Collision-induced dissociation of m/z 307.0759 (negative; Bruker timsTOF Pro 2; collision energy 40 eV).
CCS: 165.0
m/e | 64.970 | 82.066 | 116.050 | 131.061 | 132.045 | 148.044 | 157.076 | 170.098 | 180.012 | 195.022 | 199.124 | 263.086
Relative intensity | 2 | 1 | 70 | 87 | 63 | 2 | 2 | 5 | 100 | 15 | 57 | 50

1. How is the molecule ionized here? [M-H]-
2. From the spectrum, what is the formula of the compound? C14H16N2O4S
3. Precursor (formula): C14H15N2O4S-
4. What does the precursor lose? CO2 (carbon dioxide) to 263.086
5. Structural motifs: carboxylic acid, nitrile, sulfonamide, benzene ring, piperidine
6. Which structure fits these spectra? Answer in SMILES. Cc1cc(S(=O)(=O)N2CCCC(C(=O)O)C2)ccc1C#N
